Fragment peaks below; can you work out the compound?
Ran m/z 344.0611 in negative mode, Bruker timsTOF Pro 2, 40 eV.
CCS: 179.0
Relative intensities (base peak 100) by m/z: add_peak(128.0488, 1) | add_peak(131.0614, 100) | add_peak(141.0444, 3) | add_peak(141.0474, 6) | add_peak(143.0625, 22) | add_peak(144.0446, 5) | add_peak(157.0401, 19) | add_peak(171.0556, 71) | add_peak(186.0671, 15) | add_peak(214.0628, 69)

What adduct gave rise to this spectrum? [M-H]-. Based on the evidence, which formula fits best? C17H13ClFN3O2. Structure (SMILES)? c1cc2c(NC(=O)CNC(=O)c3c(F)cccc3Cl)cccc2[nH]1.
